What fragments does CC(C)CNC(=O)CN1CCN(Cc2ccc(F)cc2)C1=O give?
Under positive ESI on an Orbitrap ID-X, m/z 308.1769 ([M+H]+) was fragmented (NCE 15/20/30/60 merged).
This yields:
109.045 = 100 (C7H6F+) / 207.093 = 57 (C11H12FN2O+) / 235.088 = 30 (C12H12FN2O2+) / 308.177 = 19 (C16H23FN3O2+)
